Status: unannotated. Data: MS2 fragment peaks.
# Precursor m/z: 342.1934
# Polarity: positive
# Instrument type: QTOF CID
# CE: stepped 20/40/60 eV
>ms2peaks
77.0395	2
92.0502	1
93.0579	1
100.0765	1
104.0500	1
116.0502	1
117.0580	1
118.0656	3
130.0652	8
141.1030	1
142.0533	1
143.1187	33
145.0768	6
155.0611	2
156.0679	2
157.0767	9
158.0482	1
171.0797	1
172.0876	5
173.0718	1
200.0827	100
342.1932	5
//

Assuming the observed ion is [M+H]+, M is 342.1934 - 1.0073 = 341.1861 Da.
Candidates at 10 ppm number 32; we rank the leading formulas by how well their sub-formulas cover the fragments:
C18H23N5O2 +2.8 ppm, 100%
C9H25FN9O2P +2.5 ppm, 91%
C16H22F3N5 +9.9 ppm, 78%
C10H27N7O4S +4.7 ppm, 77%
Highest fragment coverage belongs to C18H23N5O2, which deviates by +2.8 ppm and has RDBE 10.
Fragment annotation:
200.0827 C11H10N3O+, loss of C7H14N2O
172.0876 C10H10N3+, loss of C8H14N2O2
157.0767 C10H9N2+, loss of C8H15N3O2
145.0768 C9H9N2+, loss of C9H15N3O2
143.1187 C7H15N2O+, loss of C11H9N3O
Fragmentation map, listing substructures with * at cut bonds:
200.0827 *C(=O)Nc1cnn(-c2ccccc2)c1C
172.0876 *Nc1cnn(-c2ccccc2)c1C
157.0767 *c1cnn(-c2ccccc2)c1C
145.0768 *c1cnn(-c2ccccc2)c1*
The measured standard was N-(5-methyl-1-phenyl-1H-pyrazol-4-yl)-octahydropyrazino[2,1-c][1,4]oxazine-8-carboxamide (C18H23N5O2), SMILES Cc1c(NC(=O)N2CCN3CCOCC3C2)cnn1-c1ccccc1.
